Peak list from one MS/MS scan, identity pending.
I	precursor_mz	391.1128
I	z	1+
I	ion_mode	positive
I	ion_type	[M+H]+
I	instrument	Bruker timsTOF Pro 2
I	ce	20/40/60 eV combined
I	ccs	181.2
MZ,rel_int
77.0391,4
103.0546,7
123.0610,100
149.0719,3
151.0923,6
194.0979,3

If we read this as [M+H]+, the neutral should be 391.1128 - 1.0073 = 390.1055 Da.
formula_candidates=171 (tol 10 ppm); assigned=C19H19FN2O4S; error=+1.5 ppm; rdbe=11
Interpreting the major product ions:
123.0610 C8H8F+, loss of C11H12N2O4S
103.0546 C8H7+, loss of C11H13FN2O4S
77.0391 C6H5+, loss of C13H15FN2O4S; phenyl
Possible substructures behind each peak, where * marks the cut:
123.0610 *Cc1ccc(F)cc1C
103.0546 *Cc1ccc(*)cc1C
77.0391 *c1ccc(*)cc1
Name: 5-{1-[(4-fluoro-2-methylphenyl)methanesulfonyl]ethyl}-3-(4-methoxyphenyl)-1,2,4-oxadiazole; Formula: C19H19FN2O4S; SMILES: COc1ccc(-c2noc(C(C)S(=O)(=O)Cc3ccc(F)cc3C)n2)cc1
